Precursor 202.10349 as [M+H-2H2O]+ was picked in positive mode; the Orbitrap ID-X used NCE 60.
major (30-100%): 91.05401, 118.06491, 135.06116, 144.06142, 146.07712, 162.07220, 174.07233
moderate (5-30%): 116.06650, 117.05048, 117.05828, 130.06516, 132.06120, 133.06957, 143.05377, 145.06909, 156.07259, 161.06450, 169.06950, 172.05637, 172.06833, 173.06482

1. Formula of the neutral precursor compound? C11H16BNO4
2. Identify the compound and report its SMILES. NCC1OB(O)c2c(OCCCO)cccc21
3. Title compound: Epetraborole
